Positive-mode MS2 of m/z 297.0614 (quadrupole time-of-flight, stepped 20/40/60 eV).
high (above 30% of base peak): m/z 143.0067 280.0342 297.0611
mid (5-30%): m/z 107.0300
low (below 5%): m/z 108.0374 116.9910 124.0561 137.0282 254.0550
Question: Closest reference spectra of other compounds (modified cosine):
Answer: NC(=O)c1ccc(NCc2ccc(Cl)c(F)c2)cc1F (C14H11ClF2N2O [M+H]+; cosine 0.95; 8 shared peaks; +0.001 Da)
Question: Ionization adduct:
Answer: [M+H]+
Question: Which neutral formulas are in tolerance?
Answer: C8H17N4O2PS2 (+3.6 ppm), C14H11ClF2N2O (+4.5 ppm), C7H5F5N8 (-5.4 ppm), C12H7F3N4O2 (+6.8 ppm), C6H12F4N4O3S (-8.4 ppm); 56 CHNOPSFCl formulas within 10 ppm
Question: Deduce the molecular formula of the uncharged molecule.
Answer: C14H11ClF2N2O
Question: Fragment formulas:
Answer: 280.0342 C14H9ClF2NO+; 108.0374 C7H5F+
Question: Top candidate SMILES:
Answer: c1cc(NCc2ccc(F)c(Cl)c2)cc(F)c1C(N)=O
